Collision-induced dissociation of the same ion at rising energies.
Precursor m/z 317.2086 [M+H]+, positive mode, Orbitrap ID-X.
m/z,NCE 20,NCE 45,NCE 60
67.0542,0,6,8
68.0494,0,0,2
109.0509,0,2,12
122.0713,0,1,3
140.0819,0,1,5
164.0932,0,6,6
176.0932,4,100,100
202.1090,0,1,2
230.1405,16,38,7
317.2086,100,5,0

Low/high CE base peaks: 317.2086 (C16H25N6O+) / 176.0932 (C8H10N5+).
Question: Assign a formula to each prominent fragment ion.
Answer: 230.1405 C12H16N5+, 176.0932 C8H10N5+
Question: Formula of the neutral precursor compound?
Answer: C16H24N6O
Question: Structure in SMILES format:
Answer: Cc1nc2ncnn2c(N2CCC(N3CCC(O)C3)CC2)c1C
